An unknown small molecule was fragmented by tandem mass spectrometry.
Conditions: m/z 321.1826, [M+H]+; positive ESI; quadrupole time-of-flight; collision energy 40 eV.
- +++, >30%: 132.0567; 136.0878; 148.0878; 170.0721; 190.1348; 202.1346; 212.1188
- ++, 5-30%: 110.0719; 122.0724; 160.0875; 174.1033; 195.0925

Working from [M+H]+: M = 321.1826 - 1.0073 = 320.1753 Da.
27 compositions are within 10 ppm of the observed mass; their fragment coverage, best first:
C18H20N6 +1.2 ppm, 100%
C15H21FN6O -2.4 ppm, 94%
C15H24N6S -9.3 ppm, 94%
C17H25ClN4 -4.5 ppm, 75%
The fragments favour C18H20N6 (+1.2 ppm; RDBE 12).
Fragments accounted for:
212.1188 C13H14N3+, loss of C5H7N3
202.1346 C12H16N3+, loss of C6H5N3
195.0925 C13H11N2+, loss of C5H10N4
190.1348 C11H16N3+, loss of C7H5N3
170.0721 C10H8N3+, loss of C8H13N3
148.0878 C8H10N3+, loss of C10H11N3
136.0878 C7H10N3+, loss of C11H11N3
132.0567 C7H6N3+, loss of C11H15N3
110.0719 C5H8N3+, loss of C13H13N3
Cleavage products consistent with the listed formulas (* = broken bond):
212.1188 *C1CN(c2ncccc2C#N)CC1C1CC1
202.1346 *CC(c1nc(C2CC2)n[nH]1)C(C*)C1CC1
170.0721 *C1CN(c2ncccc2C#N)CC1*
136.0878 *CC(*)c1nc(C2CC2)n[nH]1
All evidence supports C18H20N6 with the connectivity C1(C2CN(c3ncccc3C#N)CC2c2nc(C3CC3)n[nH]2)CC1.
